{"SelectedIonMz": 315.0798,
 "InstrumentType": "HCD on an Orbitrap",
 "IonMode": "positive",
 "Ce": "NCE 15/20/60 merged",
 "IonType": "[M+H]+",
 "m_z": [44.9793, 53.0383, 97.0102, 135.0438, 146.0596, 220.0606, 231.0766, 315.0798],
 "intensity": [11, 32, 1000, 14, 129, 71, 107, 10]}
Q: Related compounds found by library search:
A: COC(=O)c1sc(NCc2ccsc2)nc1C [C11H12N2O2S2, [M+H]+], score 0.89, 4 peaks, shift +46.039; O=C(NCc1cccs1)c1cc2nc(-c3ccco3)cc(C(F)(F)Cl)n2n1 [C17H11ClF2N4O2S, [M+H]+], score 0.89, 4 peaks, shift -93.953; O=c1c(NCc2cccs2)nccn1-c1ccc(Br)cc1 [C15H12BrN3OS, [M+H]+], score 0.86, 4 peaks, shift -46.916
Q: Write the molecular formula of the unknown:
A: C16H14N2O3S
Q: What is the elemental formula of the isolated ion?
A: C16H15N2O3S+
Q: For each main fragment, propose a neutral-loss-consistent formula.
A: 231.0766 C12H11N2O3+, 146.0596 C9H8NO+, 97.0102 C5H5S+
Q: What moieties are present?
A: amide; methoxy; benzene ring; thiophene
Q: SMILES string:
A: COc1ccc(-c2cnc(C(=O)NCc3cccs3)o2)cc1
